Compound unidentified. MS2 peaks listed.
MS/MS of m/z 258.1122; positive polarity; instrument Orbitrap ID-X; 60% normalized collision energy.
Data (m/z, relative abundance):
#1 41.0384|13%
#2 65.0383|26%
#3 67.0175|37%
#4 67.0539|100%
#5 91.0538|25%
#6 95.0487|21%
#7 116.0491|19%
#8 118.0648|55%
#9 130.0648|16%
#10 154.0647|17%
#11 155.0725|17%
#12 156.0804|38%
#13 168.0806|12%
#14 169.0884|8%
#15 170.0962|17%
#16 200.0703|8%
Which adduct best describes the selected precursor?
[M+H]+
What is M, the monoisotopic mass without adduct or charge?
257.1052
Formula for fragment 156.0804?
C11H10N+
Which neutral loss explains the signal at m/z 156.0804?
C4H6O3
Fingerprint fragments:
91.0538 = benzyl/tropylium
Formula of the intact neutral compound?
C15H15NO3
Give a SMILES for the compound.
C1(C(=O)O)CN(C(=O)C2CC23CC3)c2ccccc21
What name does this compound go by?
1-{spiro[2.2]pentane-1-carbonyl}-2,3-dihydro-1H-indole-3-carboxylic acid
